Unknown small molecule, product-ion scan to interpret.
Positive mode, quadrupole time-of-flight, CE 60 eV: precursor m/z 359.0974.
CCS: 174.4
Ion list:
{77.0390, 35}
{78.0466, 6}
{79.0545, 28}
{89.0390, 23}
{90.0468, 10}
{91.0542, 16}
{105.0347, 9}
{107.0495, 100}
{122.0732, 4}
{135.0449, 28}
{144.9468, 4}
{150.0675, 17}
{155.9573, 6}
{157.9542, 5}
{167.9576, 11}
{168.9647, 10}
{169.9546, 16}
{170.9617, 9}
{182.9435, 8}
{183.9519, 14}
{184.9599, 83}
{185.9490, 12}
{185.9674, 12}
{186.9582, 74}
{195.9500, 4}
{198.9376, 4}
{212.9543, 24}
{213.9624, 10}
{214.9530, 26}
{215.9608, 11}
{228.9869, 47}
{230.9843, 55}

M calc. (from [M+H]+): 359.0974 - 1.0073 = 358.0901 Da
Elemental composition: C15H23BrN2O3, +2.6 ppm, RDBE 5.
How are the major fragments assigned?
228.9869 C9H10BrO2+, loss of C6H14N2O
184.9599 C7H6BrO+, loss of C8H18N2O2
107.0495 C7H7O+, loss of C8H17BrN2O2; hydroxybenzyl
79.0545 C6H7+, loss of C9H17BrN2O3
77.0390 C6H5+, loss of C9H19BrN2O3; phenyl
Output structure COc1cc(Br)c(CNCC2CN(C)CCO2)cc1OC, formula C15H23BrN2O3.
